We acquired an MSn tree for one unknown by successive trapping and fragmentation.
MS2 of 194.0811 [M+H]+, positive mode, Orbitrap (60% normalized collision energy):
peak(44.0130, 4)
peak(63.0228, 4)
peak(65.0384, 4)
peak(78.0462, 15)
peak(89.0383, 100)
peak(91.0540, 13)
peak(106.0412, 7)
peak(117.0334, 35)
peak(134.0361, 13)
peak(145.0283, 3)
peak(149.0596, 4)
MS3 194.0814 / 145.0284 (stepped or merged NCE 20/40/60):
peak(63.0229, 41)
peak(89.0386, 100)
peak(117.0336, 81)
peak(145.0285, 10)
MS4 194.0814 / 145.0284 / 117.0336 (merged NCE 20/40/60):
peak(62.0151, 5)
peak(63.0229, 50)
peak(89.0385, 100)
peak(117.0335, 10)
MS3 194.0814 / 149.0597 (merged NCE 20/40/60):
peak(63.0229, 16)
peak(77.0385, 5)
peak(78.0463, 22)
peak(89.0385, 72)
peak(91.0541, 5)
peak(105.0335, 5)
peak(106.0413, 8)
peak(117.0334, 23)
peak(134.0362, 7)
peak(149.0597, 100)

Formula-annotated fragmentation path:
C10H12NO3+, minus CH7NO gives C9H5O2+, minus CO gives C8H5O+
C10H12NO3+, minus CH3NO gives C9H9O2+
Q: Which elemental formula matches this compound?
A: C10H11NO3
Q: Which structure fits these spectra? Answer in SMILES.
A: COc1cc(C=CC(N)=O)ccc1O
Q: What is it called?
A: Ferulamide
Q: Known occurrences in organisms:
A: Hypecoum imberbe
